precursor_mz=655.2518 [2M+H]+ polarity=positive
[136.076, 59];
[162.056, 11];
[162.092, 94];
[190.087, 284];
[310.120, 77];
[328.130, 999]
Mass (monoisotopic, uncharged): 327.1219
Identify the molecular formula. C17H17N3O4
Determine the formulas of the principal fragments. 328.130 C17H18N3O4+; 310.120 C17H16N3O3+; 190.087 C11H12NO2+; 162.092 C10H12NO+; 136.076 C8H10NO+
Which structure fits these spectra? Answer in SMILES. COc1ccccc1N1CCC(NC(=O)c2cc[nH]c(=O)c2)C1=O
Known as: N-[1-(2-methoxyphenyl)-2-oxopyrrolidin-3-yl]-2-oxo-1,2-dihydropyridine-4-carboxamide
MS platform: Bruker timsTOF Pro 2
CE: stepped 20/40/60 eV
CCS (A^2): 252.1
